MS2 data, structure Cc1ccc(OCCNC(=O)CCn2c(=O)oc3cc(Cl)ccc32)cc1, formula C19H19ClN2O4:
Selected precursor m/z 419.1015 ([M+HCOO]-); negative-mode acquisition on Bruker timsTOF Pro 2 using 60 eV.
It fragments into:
#Product m/z	rel_int
107.0511	100
167.9867	68
132.0084	16
196.0161	6
142.0055	4
105.0347	2
Collision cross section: 199.8
